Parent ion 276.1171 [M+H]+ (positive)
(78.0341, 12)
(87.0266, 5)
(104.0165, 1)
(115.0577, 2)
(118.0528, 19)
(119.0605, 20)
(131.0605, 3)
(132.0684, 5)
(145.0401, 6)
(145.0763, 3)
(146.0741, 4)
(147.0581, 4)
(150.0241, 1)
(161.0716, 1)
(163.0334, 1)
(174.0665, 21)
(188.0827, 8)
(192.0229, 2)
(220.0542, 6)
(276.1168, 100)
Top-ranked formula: C14H17N3OS. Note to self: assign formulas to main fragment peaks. 220.0542 C10H10N3OS+, 188.0827 C10H10N3O+, 174.0665 C9H8N3O+, 145.0401 C8H5N2O+, 119.0605 C7H7N2+, 118.0528 C7H6N2+, 87.0266 C4H7S+, 78.0341 C5H4N+. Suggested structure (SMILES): c1cccn2c(C(=O)N3CCSC(C)C3C)cnc12. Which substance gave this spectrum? 4-{imidazo[1,2-a]pyridine-3-carbonyl}-2,3-dimethylthiomorpholine. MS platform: Bruker timsTOF Pro 2. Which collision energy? 20/40/60 eV combined. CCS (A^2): 164.6.
